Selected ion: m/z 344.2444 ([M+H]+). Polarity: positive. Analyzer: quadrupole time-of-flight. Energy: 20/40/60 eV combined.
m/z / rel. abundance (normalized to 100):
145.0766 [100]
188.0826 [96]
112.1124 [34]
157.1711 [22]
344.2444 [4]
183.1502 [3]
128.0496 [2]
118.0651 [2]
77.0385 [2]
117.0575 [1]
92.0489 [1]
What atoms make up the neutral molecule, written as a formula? C19H29N5O. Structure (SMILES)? CN(C)CCC1CCN(C(=O)NCc2nc3ccccc3n2C)CC1.
